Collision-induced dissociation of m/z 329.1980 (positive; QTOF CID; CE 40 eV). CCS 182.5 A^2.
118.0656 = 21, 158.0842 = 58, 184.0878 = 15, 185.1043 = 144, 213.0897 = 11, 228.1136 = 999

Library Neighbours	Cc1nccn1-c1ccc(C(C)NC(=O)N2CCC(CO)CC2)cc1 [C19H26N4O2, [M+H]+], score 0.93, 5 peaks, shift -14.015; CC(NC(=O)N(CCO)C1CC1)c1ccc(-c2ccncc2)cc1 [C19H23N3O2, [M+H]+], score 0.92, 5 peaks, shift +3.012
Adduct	[M+H]+
Candidate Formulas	C13H27F3N4S (-0.4 ppm), C18H24N4O2 (+2.4 ppm), C14H30ClFN2O3 (-6.6 ppm); 30 CHNOPSFCl formulas within 10 ppm
Formula	C18H24N4O2
Fragments	228.1136 C13H14N3O+; 158.0842 C10H10N2+
Smiles	Cc1nccn1-c1ccc(C(C)NC(=O)N2CCCC2CO)cc1
